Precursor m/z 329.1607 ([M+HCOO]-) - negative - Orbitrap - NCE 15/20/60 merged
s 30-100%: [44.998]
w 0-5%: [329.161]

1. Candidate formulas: C9H17FN10 (+1.2 ppm), C8H24N6O3S (-2.0 ppm), C16H20N4O (-4.3 ppm); 10 CHNOPSFCl formulas within 5 ppm
2. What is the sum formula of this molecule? C16H20N4O
3. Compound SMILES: N#Cc1ncc2cc(CO)n(CCC3CCCCC3)c2n1
